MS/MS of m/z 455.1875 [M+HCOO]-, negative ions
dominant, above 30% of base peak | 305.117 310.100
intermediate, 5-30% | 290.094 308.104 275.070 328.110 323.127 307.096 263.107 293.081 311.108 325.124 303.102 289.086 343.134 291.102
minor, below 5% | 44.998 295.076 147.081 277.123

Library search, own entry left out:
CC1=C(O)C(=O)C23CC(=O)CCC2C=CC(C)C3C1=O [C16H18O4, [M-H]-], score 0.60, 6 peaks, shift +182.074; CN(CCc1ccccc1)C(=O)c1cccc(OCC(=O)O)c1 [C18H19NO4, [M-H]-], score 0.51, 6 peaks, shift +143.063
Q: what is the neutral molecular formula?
C22H28F2O5
Class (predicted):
Hydroxysteroids
Deduced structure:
C1C(O)C2(F)C(CC(F)C3=CC(=O)C=CC32C)C2CC(C)C(O)(C(=O)CO)C12C
Instrument:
Orbitrap ID-X
Collision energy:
NCE 60
